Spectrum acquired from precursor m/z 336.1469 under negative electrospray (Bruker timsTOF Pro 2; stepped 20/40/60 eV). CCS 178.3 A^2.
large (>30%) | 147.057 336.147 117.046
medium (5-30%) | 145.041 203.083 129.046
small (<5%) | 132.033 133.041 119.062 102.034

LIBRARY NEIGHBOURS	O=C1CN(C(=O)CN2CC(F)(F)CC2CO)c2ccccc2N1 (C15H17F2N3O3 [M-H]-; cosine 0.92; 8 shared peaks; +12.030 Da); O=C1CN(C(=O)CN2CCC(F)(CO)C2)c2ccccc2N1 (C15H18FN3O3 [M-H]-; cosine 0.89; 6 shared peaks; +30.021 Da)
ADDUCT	[M-H]-
FORMULA	C18H19N5O2
GROUPS	amide; lactam; tertiary amine; benzene ring; pyrimidine
SMILES	CC(C(=O)N1CC(=O)Nc2ccccc21)N1CCc2cncnc2C1
